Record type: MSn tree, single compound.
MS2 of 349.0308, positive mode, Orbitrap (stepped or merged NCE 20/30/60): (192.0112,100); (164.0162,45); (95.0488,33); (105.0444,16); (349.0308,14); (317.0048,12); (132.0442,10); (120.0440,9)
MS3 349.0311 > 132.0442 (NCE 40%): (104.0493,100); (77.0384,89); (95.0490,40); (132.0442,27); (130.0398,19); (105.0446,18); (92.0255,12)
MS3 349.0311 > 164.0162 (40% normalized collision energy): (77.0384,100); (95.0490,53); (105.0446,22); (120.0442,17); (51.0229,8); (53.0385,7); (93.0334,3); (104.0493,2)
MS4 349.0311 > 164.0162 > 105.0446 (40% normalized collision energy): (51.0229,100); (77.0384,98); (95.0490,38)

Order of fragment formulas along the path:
C15H13N2O4S2+ -(C7H7NO3S)-> C8H6NOS+
- Precursor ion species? [M+H]+
- Predicted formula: C15H12N2O4S2
- Output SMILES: COC(=O)c1sccc1NC(=O)CSc1nc2ccccc2o1
